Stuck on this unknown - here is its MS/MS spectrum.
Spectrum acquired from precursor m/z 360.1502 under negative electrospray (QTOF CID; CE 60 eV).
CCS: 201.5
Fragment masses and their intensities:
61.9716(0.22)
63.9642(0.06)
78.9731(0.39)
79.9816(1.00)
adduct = [M-H]-
formula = C17H23N5O2S
smiles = CCc1cc(N2CCC(CS(N)(=O)=O)CC2)nc(-c2ccncc2)n1
